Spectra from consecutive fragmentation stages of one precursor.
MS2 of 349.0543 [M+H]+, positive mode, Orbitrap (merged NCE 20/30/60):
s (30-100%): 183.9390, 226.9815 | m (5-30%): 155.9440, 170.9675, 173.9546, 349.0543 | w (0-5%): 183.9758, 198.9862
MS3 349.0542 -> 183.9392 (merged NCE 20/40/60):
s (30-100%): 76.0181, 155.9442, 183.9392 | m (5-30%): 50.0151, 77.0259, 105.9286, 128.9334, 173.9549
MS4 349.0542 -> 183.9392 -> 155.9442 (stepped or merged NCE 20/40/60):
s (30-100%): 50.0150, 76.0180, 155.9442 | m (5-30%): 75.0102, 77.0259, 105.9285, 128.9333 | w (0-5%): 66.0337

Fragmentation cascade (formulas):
C16H18BrN2O2+ -(C10H15NO)-> C6H3BrNO+ -(CO)-> C5H3BrN+
- Neutral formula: C16H17BrN2O2
- Connectivity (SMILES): Cc1ccc(OCCNC(=O)c2cncc(Br)c2)cc1C
- What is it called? 5-bromo-N-[2-(3,4-dimethylphenoxy)ethyl]nicotinamide
